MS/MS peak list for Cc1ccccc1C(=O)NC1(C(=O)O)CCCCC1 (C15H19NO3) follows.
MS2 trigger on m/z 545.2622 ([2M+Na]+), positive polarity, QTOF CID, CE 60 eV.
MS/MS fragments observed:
98.096	15
120.079	84
121.101	10
140.045	19
158.062	13
284.124	100
